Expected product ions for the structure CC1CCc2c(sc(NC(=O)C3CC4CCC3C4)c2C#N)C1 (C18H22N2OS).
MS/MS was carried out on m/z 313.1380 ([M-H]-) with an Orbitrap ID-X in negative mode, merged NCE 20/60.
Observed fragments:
**abundant** 190.056 [C10H10N2S-] / 313.136 [C18H21N2OS-]
**less abundant** 148.009 [C7H4N2S-] / 149.017 [C7H5N2S-] / 164.053 [C9H10NS-] / 176.004 [C8H4N2OS-] / 271.089
